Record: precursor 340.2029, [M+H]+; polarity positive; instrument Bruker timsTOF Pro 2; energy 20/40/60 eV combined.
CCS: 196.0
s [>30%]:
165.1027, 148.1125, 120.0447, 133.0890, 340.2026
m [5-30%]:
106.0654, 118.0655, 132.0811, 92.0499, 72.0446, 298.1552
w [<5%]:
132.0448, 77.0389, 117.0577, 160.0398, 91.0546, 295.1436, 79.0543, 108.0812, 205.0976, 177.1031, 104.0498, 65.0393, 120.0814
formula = C20H25N3O2
precursor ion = C20H26N3O2+
fragments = 165.1027 C9H13N2O+, 148.1125 C10H14N+, 120.0447 C7H6NO+
diagnostic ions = 77.0389 = phenyl
smiles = CC(C)c1ccccc1NCC(=O)Nc1ccc(C(=O)N(C)C)cc1
name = N,N-dimethyl-4-(2-{[2-(propan-2-yl)phenyl]amino}acetamido)benzamide
